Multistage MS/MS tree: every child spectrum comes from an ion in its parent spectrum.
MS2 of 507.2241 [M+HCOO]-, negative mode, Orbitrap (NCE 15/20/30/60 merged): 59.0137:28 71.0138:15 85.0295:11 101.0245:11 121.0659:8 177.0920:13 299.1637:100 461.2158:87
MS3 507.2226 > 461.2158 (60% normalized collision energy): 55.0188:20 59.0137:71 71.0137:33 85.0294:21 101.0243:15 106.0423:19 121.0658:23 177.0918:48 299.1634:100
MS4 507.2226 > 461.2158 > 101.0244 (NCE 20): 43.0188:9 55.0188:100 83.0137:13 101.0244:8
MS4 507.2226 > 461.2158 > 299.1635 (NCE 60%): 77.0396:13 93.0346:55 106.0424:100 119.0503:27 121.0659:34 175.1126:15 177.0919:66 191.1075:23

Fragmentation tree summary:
C26H35O10- -(CH2O2)-> C25H33O8- -(C21H28O5)-> C4H5O3-
C26H35O10- -(CH2O2)-> C25H33O8- -(C6H10O5)-> C19H23O3-
{"formula": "C25H34O8", "smiles": "OCC1OC(OC(CCCCc2ccc(O)cc2)CCc2ccc(O)cc2)C(O)C(O)C1O", "name": "(2r,3r,4s,5s,6r)-2-[1,7-bis(4-hydroxyphenyl)heptan-3-yloxy]-6-(hydroxymethyl)oxane-3,4,5-triol"}
